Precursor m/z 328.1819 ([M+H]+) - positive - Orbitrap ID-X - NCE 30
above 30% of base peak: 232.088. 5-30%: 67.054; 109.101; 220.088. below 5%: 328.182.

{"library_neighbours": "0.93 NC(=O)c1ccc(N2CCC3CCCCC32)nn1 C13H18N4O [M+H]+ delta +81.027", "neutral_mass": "327.1747", "formula": "C19H22FN3O", "fragments": "232.088 C12H11FN3O+; 220.088 C11H11FN3O+; 109.101 C8H13+; 67.054 C5H7+", "groups": "benzene ring; aryl fluoride", "smiles": "Cc1ccc(-n2ccnc(NCCC3=CCCCC3)c2=O)cc1F", "name": "3-{[2-(cyclohex-1-en-1-yl)ethyl]amino}-1-(3-fluoro-4-methylphenyl)-1,2-dihydropyrazin-2-one"}
